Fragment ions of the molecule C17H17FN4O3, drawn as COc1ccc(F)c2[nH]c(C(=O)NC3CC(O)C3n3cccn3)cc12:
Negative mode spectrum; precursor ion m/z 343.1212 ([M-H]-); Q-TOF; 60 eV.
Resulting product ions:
strong (>30%): 149.028
medium (5-30%): 150.024 203.028 [C10H4FN2O2-]
weak (<5%): 108.019
